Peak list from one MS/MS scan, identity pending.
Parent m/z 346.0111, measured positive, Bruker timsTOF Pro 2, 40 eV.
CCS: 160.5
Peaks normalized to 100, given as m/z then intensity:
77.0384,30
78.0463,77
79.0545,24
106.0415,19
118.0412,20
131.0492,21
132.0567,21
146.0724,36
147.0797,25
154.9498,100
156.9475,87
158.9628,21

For [M+H]+ the neutral molecule weighs 346.0111 - 1.0073 = 345.0038.
Allowing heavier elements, C13H16BrNO3S fits at +1.2 ppm (RDBE 6).
Reading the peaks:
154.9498 C6H4Br+, loss of C7H13NO3S
106.0415 C7H6O+, loss of C6H11BrNO2S
79.0545 C6H7+, loss of C7H10BrNO3S
78.0463 C6H6+, loss of C7H11BrNO3S
77.0384 C6H5+, loss of C7H12BrNO3S; phenyl
Observed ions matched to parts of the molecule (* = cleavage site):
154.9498 *c1ccc(Br)cc1*
106.0415 *c1ccc(OC)c(*)c1
The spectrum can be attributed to 5-bromo-2-methoxy-N,N-bis(prop-2-en-1-yl)benzene-1-sulfonamide, C13H16BrNO3S, C=CCN(CC=C)S(=O)(=O)c1cc(Br)ccc1OC.
